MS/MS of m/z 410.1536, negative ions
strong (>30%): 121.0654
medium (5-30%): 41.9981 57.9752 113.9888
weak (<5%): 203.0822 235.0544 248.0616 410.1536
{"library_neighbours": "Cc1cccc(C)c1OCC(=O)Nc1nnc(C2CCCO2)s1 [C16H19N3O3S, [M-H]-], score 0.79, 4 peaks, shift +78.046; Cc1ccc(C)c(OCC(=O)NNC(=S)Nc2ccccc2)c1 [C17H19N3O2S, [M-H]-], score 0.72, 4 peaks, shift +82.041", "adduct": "[M-H]-", "candidate_formulas": "C14H29N5O5S2 (-0.3 ppm), C14H26F5N3O3S (-1.5 ppm), C22H25N3O3S (-1.9 ppm); 64 CHNOPSFCl formulas within 5 ppm", "formula": "C22H25N3O3S", "diagnostic_ions": "41.9981 = cyanate", "smiles": "Cc1cc(C)c(NC(=O)CSc2nnc(COc3c(C)cccc3C)o2)c(C)c1", "instrument": "Orbitrap ID-X", "collision_energy": "stepped or merged NCE 20/30/60"}
